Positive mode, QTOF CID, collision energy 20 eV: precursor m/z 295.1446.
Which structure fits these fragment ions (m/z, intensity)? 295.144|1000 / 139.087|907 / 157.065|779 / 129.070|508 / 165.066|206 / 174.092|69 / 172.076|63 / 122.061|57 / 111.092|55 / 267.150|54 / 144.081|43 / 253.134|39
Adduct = [M+H]+
Neutral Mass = 294.1368
Precursor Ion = C18H19N2O2+
Formula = C18H18N2O2
Rdbe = 11
Groups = amide, benzene ring
Smiles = O=C(Nc1noc2c1CCCC2)C1C2Cc3ccccc3C21
